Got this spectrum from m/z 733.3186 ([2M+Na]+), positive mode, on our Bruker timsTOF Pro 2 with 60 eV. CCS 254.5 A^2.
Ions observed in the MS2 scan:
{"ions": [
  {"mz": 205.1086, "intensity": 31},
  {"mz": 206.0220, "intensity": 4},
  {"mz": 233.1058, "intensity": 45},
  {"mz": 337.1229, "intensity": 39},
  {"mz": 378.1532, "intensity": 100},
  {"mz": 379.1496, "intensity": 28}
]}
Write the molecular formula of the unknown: C18H21N5O3. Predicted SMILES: c1cccc(OC)c1NC(=O)CN(CCC)c1ncnc2onc(C)c12.
